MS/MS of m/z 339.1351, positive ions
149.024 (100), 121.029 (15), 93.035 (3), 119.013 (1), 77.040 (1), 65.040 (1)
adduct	[M+H]+
candidate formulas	C16H25ClF2OS (-1.3 ppm), C19H18N2O4 (+3.4 ppm), C11H20ClF5N4 (-5.4 ppm), C13H19N6O3P (+6.5 ppm), C14H18F4N2O3 (+7.3 ppm); 69 CHNOPSFCl formulas within 10 ppm
formula	C19H18N2O4
smiles	CN(C(=O)c1cccc2c1OCO2)C1CCN(c2ccccc2)C1=O
instrument	Bruker timsTOF Pro 2
collision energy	60 eV
ccs	180.2
